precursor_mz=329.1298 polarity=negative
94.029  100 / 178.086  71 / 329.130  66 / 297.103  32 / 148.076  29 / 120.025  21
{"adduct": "[M-H]-", "neutral_mass": "330.1380", "candidate_formulas": "C15H23ClF4O (-0.8 ppm), C18H19FN2O3 (-2.7 ppm), C11H24FN2O6P (+4.5 ppm); 30 CHNOPSFCl formulas within 5 ppm", "formula": "C18H19FN2O3", "smiles": "COc1cc(=O)n2c(c1C(=O)NCc1ccc(F)cc1)CCCC2", "instrument": "Orbitrap ID-X", "collision_energy": "NCE 20%"}
